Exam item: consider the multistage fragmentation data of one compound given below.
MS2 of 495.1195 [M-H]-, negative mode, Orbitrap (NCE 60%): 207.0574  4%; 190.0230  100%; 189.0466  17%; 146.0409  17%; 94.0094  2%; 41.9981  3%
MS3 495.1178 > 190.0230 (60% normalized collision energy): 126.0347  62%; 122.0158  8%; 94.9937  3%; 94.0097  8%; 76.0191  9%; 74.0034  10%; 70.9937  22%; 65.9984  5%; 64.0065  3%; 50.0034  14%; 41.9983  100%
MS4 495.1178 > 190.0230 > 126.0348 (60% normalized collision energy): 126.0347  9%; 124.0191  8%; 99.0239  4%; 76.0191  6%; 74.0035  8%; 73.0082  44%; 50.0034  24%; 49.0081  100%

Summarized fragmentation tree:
C24H15F4N6O2- -(C18H12FN3O)-> C6H3F3N3O-
{"formula": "C24H16F4N6O2", "smiles": "Cc1c(NC(=O)c2cc(C(N)=O)nc3cc(F)ccc23)c(C(F)(F)F)nn1Cc1ccc(C#N)cc1"}
